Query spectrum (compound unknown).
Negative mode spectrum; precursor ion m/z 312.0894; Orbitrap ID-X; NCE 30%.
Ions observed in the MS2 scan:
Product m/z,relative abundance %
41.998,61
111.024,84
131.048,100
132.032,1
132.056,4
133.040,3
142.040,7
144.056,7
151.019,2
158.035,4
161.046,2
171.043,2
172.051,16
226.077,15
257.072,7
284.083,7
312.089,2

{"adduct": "[M-H]-", "neutral_mass": "313.0975", "precursor_ion": "C15H11FN5O2-", "fragments": "41.998 CNO-", "diagnostic_ions": "41.998 = cyanate", "formula": "C15H12FN5O2", "rdbe": "12", "groups": "amide, benzene ring, aryl fluoride", "smiles": "Fc1ccc(OCC(=O)Nc2ccc(-n3cnnn3)cc2)cc1"}
